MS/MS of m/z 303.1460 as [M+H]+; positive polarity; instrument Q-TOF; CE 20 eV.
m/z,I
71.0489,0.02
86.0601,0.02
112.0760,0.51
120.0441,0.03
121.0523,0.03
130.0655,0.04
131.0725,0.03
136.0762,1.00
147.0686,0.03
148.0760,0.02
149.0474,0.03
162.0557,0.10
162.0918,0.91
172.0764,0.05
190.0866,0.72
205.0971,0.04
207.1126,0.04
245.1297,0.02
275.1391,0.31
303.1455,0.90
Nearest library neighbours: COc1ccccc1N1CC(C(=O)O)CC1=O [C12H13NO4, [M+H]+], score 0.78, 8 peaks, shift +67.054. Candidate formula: C15H18N4O3. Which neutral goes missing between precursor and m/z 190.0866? C4H7N3O. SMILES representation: COc1ccccc1N1CCC(n2cc(CCO)nn2)C1=O.
